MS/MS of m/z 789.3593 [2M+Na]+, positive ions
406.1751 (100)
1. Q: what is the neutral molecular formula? C21H25N3O4
2. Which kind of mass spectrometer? Bruker timsTOF Pro 2
3. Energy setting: 60 eV
4. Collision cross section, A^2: 280.4
